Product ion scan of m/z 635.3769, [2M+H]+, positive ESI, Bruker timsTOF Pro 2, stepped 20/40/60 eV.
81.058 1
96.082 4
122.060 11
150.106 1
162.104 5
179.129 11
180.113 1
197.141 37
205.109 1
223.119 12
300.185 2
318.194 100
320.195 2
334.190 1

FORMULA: C16H23N5O2
FRAGMENTS: 318.194 C16H24N5O2+, 223.119 C10H15N4O2+, 197.141 C9H17N4O+, 179.129 C9H15N4+, 162.104 C9H12N3+, 122.060 C7H8NO+, 96.082 C6H10N+
SMILES: Cc1cc(C)c(C(=O)NCC2CC(c3nncn3C)CC2O)[nH]1
